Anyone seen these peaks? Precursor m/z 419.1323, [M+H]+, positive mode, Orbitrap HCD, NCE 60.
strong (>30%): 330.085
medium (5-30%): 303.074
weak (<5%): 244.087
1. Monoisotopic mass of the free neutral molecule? 418.1253
2. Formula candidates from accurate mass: C20H17F3N4O3 (-0.6 ppm), C24H20FN2O2P (+0.9 ppm), C10H23F5N6O2S2 (+1.5 ppm), C17H18N6O7 (+3.2 ppm); 106 CHNOPSFCl formulas within 5 ppm
3. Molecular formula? C20H17F3N4O3
4. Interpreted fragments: 330.085 C17H11F3N3O+; 244.087 C16H10N3+
5. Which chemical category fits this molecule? Diazines / Pyrimidines and pyrimidine derivatives
6. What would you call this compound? GNF-5
7. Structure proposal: O=C(NCCO)c1cccc(-c2cc(Nc3ccc(OC(F)(F)F)cc3)ncn2)c1
